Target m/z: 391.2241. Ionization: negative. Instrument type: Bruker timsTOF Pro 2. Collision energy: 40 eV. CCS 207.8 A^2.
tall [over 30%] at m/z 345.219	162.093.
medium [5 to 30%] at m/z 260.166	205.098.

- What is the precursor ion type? [M+HCOO]-
- What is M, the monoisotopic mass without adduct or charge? 346.2256
- Empirical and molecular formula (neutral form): C20H30N2O3
- Main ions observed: 345.219 C20H29N2O3-; 260.166 C16H22NO2-; 162.093 C10H12NO-
- Molecular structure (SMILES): CC(C)NC(=O)c1ccc(C(=O)NCC2CCOC2C(C)(C)C)cc1
